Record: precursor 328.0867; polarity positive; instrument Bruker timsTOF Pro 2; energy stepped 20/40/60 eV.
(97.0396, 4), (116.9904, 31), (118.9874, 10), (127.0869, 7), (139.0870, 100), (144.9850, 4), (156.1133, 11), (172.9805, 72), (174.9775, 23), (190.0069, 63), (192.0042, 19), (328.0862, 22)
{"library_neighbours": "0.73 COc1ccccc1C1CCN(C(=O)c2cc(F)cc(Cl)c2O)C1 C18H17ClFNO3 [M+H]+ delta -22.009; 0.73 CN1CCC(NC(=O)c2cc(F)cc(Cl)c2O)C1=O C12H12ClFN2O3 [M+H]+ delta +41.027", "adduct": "[M+H]+", "formula": "C14H15ClFN3O3", "fragments": "190.0069 C7H6ClFNO2+; 172.9805 C7H3ClFO2+; 156.1133 C7H14N3O+; 139.0870 C7H11N2O+; 116.9904 C5H3ClF+", "rdbe": "8", "smiles": "CC(C)c1noc(CCNC(=O)c2cc(F)cc(Cl)c2O)n1"}
